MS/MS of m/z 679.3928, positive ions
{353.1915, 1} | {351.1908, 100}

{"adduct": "[2M+Na]+", "formula": "C17H24N6O", "instrument": "Bruker timsTOF Pro 2", "collision_energy": "20/40/60 eV combined", "ccs": "258.0"}
